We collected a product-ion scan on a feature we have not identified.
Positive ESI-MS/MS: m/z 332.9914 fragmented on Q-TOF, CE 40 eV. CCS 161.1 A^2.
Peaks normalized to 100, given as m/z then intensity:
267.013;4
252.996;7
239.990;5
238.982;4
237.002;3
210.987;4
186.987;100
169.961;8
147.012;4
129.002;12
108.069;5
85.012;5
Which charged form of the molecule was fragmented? [M+H]+
Exact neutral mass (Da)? 331.9830
Report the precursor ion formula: C11H14BrN2O3S+
Product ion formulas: 186.987 C6H8BrN2+, 169.961 C6H5BrN+, 129.002 C5H5O2S+
Fragment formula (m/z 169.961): C6H5BrN+
Anyone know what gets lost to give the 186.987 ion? C5H6O3S
So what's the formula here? C11H13BrN2O3S
double_bond_equivalents: 6
Functional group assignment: amide, sulfone, pyridine, aryl bromide
Can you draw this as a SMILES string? Cc1cnc(NC(=O)C2CCS(=O)(=O)C2)c(Br)c1
